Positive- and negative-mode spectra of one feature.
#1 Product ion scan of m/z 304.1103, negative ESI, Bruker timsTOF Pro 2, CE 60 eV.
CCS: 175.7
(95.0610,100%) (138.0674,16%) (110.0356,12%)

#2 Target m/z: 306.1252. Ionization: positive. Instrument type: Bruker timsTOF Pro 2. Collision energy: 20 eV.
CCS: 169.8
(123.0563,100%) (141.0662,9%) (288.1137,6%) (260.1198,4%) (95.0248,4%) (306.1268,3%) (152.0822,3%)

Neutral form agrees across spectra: 305.1176 from 304.1103 as [M-H]-, 305.1179 from 306.1252 as [M+H]+.
What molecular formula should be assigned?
C15H16FN3O3
Exercise: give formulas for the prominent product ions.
from the [M-H]- precursor, 138.0674 C6H8N3O-, 110.0356 C4H4N3O-, 95.0610 C5H7N2-
Name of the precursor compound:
3-[(1-ethyl-1H-pyrazol-4-yl)formamido]-2-(4-fluorophenyl)propanoic acid
SMILES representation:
CCn1cc(C(=O)NCC(C(=O)O)c2ccc(F)cc2)cn1
